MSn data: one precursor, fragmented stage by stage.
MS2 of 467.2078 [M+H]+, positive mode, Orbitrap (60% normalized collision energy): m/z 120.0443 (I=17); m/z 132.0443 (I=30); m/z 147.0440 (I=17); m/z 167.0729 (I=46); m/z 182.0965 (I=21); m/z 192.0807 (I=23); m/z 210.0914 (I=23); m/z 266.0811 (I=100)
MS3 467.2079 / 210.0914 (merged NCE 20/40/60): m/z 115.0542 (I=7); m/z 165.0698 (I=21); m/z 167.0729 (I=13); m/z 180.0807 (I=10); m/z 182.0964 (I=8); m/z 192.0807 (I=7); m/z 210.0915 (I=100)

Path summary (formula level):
C28H27N4O3+, minus C14H15N3O2 gives C14H12NO+
{"formula": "C28H26N4O3", "smiles": "O=C(Nc1cccc(C(=O)N2CCC(c3c[nH]c4ncccc34)CC2)c1)C1Cc2ccccc2O1"}
